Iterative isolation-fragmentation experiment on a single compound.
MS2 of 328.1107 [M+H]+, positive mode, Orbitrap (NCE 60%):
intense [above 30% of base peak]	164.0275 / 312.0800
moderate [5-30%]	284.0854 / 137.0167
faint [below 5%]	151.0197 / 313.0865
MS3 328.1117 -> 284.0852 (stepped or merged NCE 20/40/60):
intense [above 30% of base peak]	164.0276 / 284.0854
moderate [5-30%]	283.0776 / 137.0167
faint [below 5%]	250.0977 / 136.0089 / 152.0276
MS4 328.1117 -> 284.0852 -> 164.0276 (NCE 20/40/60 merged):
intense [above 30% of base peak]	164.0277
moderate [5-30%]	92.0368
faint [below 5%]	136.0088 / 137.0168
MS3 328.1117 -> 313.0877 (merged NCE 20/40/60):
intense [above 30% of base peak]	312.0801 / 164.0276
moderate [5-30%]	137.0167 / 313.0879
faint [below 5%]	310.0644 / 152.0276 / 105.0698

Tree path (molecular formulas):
C17H18N3O2S+ -(C2H4O)-> C15H14N3OS+ -(C8H8O)-> C7H6N3S+
C17H18N3O2S+ -(CH3)-> C16H15N3O2S+
Elemental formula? C17H17N3O2S. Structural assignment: n1c(N2CCc3cc(OC)c(OC)cc3C2)sc2ccncc12.
